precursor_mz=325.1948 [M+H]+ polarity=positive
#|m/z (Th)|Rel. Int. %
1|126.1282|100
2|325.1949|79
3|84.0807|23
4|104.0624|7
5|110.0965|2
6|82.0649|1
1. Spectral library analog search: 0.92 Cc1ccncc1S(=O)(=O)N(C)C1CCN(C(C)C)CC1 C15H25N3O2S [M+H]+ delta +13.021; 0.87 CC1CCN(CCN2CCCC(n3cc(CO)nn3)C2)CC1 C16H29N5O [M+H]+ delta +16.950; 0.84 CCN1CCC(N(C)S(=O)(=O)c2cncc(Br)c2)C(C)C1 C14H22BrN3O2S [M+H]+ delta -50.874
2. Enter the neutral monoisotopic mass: 324.1871
3. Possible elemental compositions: C17H28N2O2S (+1.2 ppm), C14H29FN2O3S (-2.4 ppm), C14H26F2N2O4 (+4.5 ppm), C14H27ClF2N4 (-5.3 ppm), C13H28N2O7 (-6.6 ppm); 26 CHNOPSFCl formulas within 10 ppm
4. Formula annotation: C17H28N2O2S
5. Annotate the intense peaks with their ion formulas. 126.1282 C8H16N+, 104.0624 C8H8+, 84.0807 C5H10N+
6. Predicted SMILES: CC(C)N1CCC(NCc2ccc(CS(C)(=O)=O)cc2)CC1
7. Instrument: Bruker timsTOF Pro 2
8. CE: stepped 20/40/60 eV
9. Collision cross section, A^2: 168.7
